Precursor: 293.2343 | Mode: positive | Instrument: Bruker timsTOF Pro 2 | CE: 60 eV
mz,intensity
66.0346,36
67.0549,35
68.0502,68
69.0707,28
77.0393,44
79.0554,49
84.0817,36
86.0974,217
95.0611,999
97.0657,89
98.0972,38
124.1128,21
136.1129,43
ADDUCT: [M+H]+
FORMULA: C16H28N4O
SMILES: Cc1n[nH]cc1CNCC1(N2CCCCC2)CCOCC1
